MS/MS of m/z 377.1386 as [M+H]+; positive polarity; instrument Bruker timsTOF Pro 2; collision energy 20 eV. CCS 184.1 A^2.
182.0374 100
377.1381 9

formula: C18H21ClN4O3
fragments: 182.0374 C9H9ClNO+
name: 2-(6-chloro-3,4-dihydro-2H-1,4-benzoxazin-4-yl)-N-[1-(5-methyl-1,2,4-oxadiazol-3-yl)cyclopentyl]acetamide
smiles: C(C(=O)NC1(c2noc(C)n2)CCCC1)N1CCOc2ccc(Cl)cc21
